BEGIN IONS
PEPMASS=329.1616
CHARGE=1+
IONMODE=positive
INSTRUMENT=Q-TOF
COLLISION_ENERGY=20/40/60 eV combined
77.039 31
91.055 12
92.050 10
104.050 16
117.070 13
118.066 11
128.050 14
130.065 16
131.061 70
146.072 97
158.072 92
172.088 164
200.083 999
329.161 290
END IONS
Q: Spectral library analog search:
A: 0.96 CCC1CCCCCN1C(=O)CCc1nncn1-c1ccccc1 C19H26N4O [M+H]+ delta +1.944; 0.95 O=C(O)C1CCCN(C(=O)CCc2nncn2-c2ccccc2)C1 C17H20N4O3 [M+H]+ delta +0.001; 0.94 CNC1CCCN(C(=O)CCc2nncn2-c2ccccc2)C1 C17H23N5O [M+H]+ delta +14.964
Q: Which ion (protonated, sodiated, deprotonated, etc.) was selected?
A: [M+H]+
Q: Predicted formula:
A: C17H20N4O3
Q: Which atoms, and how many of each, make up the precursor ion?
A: C17H21N4O3+
Q: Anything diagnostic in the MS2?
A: 77.039 = phenyl
Q: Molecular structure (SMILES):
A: C(CC(=O)N1CCC(C)(C(=O)O)C1)c1nncn1-c1ccccc1
